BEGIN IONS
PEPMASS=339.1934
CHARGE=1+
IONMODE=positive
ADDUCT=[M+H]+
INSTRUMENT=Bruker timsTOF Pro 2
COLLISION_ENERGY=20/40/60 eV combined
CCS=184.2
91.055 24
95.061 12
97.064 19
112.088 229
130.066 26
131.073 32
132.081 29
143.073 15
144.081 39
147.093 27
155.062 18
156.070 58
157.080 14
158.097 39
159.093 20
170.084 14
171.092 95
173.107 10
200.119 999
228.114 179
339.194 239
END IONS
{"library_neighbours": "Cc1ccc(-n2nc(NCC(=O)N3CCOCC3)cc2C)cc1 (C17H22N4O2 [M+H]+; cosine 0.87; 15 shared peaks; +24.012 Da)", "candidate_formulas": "C18H22N6O (+1.8 ppm), C17H26F4O2 (-2.3 ppm), C14H30N2O5S (-4.2 ppm); 36 CHNOPSFCl formulas within 10 ppm", "formula": "C18H22N6O", "fragments": "228.114 C13H14N3O+; 200.119 C12H14N3+; 171.092 C11H11N2+; 156.070 C10H8N2+; 112.088 C5H10N3+", "smiles": "Cc1ccc(-n2nc(NCC(=O)Nc3cc(C)nn3C)cc2C)cc1"}
